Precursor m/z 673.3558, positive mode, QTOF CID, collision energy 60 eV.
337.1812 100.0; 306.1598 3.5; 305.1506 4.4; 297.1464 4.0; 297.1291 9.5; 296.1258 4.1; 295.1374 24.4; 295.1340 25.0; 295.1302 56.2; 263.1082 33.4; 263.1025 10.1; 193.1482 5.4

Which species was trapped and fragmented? [2M+H]+. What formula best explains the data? C15H24N6OS. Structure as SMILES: n1ncn(C(C)C)c1C1CCN(c2nc(CCOC)ns2)CC1. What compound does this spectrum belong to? 1-[3-(2-methoxyethyl)-1,2,4-thiadiazol-5-yl]-4-[4-(propan-2-yl)-4H-1,2,4-triazol-3-yl]piperidine.
